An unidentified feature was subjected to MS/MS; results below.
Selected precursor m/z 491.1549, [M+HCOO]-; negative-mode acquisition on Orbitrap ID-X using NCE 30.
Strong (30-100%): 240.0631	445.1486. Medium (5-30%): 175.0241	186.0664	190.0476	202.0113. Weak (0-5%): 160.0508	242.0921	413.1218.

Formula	C22H21F3N4O3
Smiles	COc1ccc(C(F)(F)F)cc1NC(=O)C1CCCN(c2ccc(-c3ccco3)nn2)C1
